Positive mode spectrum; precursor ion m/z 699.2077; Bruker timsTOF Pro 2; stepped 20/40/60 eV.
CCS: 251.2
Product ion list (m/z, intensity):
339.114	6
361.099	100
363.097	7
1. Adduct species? [2M+Na]+
2. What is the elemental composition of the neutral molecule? C19H18N2O2S
